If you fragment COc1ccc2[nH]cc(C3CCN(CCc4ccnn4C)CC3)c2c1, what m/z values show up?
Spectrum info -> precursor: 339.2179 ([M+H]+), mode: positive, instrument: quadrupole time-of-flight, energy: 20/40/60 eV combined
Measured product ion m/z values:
MZ 339.2185 INT 31.3 "C20H27N4O+"
MZ 243.1502 INT 100.0 "C15H19N2O+"
MZ 228.1265 INT 2.6 "C14H16N2O+"
MZ 214.1233 INT 6.7 "C14H16NO+"
MZ 200.1075 INT 23.8 "C13H14NO+"
MZ 186.0909 INT 3.0 "C12H12NO+"
MZ 185.0840 INT 4.5
MZ 172.0765 INT 7.6 "C11H10NO+"
MZ 169.0889 INT 3.0 "C12H11N+"
MZ 168.0811 INT 2.2 "C12H10N+"
MZ 160.0761 INT 3.3 "C10H10NO+"
MZ 109.0766 INT 3.1 "C6H9N2+"
MZ 70.0660 INT 4.2 "C4H8N+"
CCS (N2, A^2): 185.7
